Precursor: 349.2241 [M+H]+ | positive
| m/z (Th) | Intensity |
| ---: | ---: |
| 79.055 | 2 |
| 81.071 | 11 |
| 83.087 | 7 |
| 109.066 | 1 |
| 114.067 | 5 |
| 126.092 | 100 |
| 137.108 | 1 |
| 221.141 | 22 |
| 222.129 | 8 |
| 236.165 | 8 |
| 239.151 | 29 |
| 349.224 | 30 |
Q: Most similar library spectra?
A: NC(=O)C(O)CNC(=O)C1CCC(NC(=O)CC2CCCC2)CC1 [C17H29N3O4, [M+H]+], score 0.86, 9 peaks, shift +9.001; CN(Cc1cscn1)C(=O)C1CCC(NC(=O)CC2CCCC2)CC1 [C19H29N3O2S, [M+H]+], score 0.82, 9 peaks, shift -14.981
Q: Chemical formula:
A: C18H28N4O3
Q: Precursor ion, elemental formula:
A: C18H29N4O3+
Q: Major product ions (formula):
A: 239.151 C11H19N4O2+; 221.141 C11H17N4O+; 126.092 C7H12NO+
Q: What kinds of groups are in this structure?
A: amide
Q: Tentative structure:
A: Cc1nc(CNC(=O)C2CCC(NC(=O)CC3CCCC3)CC2)no1
Q: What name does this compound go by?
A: 4-(2-cyclopentylacetamido)-N-[(5-methyl-1,2,4-oxadiazol-3-yl)methyl]cyclohexane-1-carboxamide
Q: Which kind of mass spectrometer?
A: Bruker timsTOF Pro 2
Q: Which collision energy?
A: 20/40/60 eV combined
Q: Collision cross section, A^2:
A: 191.8
